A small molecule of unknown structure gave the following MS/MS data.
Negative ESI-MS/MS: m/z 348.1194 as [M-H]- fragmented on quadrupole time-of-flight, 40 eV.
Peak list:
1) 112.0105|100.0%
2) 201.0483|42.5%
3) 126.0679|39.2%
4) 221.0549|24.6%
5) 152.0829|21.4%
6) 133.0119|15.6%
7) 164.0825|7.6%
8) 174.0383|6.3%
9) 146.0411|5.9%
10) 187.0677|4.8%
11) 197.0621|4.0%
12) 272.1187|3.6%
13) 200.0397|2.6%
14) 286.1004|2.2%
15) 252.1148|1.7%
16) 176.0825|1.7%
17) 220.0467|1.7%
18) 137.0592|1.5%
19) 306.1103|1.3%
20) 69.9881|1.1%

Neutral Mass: 349.1260
Precursor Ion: C17H19FN3O2S-
Fragments: 221.0549 C11H10FN2S-; 201.0483 C11H9N2S-; 174.0383 C10H8NS-; 112.0105 C4H4N2S-
Formula: C17H20FN3O2S
Rdbe: 9
Groups: amide, benzene ring, thiazole, aryl fluoride
Smiles: CC(=O)NC(C)(C)C(=O)Nc1nc(C)c(Cc2ccccc2F)s1
